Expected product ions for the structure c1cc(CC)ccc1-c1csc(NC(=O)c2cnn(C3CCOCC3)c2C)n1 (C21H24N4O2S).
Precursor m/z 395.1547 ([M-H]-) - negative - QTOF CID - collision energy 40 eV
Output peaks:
81.047 10
149.048 3
165.104 64
202.054 8
203.065 100
233.105 56
234.112 3
276.099 7
311.093 3
311.098 3
361.167 8
395.155 58
